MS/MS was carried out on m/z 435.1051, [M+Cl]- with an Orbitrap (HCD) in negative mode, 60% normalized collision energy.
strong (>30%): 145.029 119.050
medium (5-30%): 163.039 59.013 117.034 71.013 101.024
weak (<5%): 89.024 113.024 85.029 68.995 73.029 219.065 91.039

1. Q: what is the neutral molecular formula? C18H24O10
2. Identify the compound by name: Regaloside H
3. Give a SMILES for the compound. C1(OCC(CO)OC(=O)C=Cc2ccc(O)cc2)OC(CO)C(O)C(O)C1O
